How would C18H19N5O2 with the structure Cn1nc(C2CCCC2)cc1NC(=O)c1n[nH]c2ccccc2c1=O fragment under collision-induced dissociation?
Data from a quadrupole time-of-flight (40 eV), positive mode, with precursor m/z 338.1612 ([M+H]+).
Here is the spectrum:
peak_mz: [98.072,117.045,124.051,145.040,147.056,159.056,166.134,173.035,192.114,320.151,338.162]
int: [0.32,0.07,0.14,1.00,0.16,0.11,0.76,0.74,0.40,0.10,0.12]
Ion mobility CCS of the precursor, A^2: 185.8
